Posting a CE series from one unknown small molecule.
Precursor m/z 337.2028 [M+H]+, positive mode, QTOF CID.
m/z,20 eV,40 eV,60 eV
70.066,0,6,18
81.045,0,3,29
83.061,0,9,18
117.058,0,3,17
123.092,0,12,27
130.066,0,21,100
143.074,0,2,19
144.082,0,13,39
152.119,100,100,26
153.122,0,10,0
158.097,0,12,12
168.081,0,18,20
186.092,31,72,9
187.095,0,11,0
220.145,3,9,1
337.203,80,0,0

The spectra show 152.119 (C8H14N3+) as the strongest signal at low energy, with 130.066 (C9H8N+) taking its place at high energy.
formula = C20H24N4O
smiles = O=C(CCCc1c[nH]c2ccccc12)N1CCCC(c2ccn[nH]2)C1
